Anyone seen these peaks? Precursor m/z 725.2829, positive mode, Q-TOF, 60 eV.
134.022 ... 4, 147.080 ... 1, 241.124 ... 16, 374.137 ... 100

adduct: [2M+Na]+
neutral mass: 351.1471
formula: C21H21NO4
fragments: 374.137 C21H21NNaO4+; 241.124 C16H17O2+; 134.022 C5H5NNaO2+
smiles: COc1ccc(CC(NC(=O)c2ccoc2)c2ccc(OC)cc2)cc1
name: N-[1,2-bis(4-methoxyphenyl)ethyl]furan-3-carboxamide
